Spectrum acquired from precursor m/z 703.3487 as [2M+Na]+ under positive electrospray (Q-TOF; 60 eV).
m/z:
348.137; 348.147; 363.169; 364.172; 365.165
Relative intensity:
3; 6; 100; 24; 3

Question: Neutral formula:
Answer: C20H24N2O3
